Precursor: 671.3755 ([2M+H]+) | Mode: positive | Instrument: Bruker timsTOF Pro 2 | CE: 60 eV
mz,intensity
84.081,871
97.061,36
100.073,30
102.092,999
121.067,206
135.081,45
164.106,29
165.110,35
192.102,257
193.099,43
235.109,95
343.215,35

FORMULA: C17H25N3O4
SMILES: CN(C)C(=O)COc1cccc(CNC(=O)N2CCC(C)(O)C2)c1
